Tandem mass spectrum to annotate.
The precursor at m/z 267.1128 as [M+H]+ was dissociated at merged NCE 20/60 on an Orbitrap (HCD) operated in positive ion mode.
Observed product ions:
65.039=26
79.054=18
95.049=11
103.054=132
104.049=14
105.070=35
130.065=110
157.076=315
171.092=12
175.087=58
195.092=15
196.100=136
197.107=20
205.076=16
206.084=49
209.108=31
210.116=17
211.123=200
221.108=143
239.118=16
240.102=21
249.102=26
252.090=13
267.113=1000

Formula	C16H14N2O2
Smiles	c1(O)cc(-c2cnc3cc(C)c(C)cc3n2)ccc1O
Name	Tyrphostin AG1433
